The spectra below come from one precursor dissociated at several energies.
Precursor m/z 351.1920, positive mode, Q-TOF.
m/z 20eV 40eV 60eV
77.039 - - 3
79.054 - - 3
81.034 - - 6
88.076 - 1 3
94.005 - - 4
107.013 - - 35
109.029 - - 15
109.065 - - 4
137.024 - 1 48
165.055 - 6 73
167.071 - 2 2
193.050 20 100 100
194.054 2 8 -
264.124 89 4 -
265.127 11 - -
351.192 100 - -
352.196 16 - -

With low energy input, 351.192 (C18H27N2O5+) is the prominent product ion; with high energy input, 193.050 (C10H9O4+) is.
So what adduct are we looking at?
[M+H]+
Anyone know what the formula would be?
C18H26N2O5
Write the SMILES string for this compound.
COc1cc(C(=O)NCC(C)(C)N2CCOCC2)cc2c1OCCO2
